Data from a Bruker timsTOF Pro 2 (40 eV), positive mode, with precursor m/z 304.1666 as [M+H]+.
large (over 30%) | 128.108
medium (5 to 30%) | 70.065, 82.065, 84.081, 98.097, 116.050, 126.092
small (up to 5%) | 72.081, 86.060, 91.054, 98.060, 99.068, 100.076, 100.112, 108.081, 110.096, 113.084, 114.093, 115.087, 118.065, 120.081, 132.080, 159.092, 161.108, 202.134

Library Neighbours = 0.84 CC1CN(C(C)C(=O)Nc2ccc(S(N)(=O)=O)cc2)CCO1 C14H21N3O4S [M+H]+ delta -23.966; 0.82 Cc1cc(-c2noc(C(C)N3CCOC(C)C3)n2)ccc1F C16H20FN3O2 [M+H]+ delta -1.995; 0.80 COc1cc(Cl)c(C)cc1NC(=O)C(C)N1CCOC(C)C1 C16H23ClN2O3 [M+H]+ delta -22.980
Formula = C16H21N3O3
Smiles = Cc1ccccc1-c1noc(=O)n1CCN1CCOC(C)C1
